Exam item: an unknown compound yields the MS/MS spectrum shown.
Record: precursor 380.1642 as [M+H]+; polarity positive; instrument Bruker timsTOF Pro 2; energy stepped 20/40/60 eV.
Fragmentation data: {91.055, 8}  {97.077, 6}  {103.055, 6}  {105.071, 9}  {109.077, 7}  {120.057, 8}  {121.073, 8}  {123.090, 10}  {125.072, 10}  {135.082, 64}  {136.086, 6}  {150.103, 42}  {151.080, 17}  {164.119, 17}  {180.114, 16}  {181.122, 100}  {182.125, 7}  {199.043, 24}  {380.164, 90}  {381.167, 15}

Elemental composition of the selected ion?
C18H26N3O4S+
Major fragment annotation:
180.114 C9H14N3O+, 164.119 C9H14N3+, 150.103 C8H12N3+, 125.072 C6H9N2O+, 123.090 C7H11N2+, 109.077 C6H9N2+, 105.071 C8H9+, 91.055 C7H7+
What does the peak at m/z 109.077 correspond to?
C6H9N2+
Assigned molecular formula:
C18H25N3O4S
Please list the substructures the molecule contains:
methoxy, sulfonamide, benzene ring, morpholine, pyrazole
Structure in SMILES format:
C1CN(S(=O)(=O)c2cc(C)c(OC)cc2C)CC(c2cnn(CC)c2)O1
